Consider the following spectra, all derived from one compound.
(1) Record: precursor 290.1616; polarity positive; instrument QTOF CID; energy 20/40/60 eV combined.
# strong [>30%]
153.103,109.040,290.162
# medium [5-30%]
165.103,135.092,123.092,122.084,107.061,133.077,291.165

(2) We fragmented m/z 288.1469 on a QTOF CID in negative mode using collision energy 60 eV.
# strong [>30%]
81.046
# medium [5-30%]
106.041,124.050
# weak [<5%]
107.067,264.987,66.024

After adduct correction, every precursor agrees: 289.1543 from 290.1616 as [M+H]+, 289.1542 from 288.1469 as [M-H]-.
Assigned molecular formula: C14H19N5O2
Annotate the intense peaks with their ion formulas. from the [M-H]- precursor, 124.050 C5H6N3O-, 106.041 C5H4N3-, 81.046 C4H5N2-
Proposed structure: Cc1nc(C(=O)NCC2CCOC2c2nccn2C)c[nH]1
